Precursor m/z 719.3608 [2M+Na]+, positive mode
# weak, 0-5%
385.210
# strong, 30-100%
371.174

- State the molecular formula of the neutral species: C19H25FN2O3
- Instrument: Bruker timsTOF Pro 2
- Which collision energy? 40 eV
- Collision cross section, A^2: 266.5
